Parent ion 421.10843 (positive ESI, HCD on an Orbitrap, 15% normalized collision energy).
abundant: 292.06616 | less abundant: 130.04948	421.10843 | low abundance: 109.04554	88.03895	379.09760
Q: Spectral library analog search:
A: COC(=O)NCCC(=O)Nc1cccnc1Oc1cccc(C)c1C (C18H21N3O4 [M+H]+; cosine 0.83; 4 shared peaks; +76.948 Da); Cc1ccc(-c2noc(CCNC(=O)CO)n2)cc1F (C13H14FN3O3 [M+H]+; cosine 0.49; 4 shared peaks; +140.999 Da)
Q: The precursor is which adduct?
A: [M+H]+
Q: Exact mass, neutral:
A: 420.1016
Q: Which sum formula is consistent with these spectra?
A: C17H17FN6O4S
Q: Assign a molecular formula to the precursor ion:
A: C17H18FN6O4S+
Q: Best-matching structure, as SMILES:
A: CC(=O)NC(CSc1nc2c(=O)[nH]c(N)nc2n1Cc1ccc(F)cc1)C(=O)O
